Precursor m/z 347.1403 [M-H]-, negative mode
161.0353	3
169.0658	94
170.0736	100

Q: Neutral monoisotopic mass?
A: 348.1474
Q: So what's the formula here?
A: C21H20N2O3
Q: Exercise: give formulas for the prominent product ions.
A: 170.0736 C12H10O-; 169.0658 C12H9O-
Q: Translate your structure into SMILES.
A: COc1ccc2cc(C(C)C(=O)Nc3ccc(C(N)=O)cc3)ccc2c1
Q: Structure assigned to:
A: 4-[2-(6-methoxynaphthalen-2-yl)propanamido]benzamide
Q: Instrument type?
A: Bruker timsTOF Pro 2
Q: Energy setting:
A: 40 eV
Q: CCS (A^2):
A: 197.2
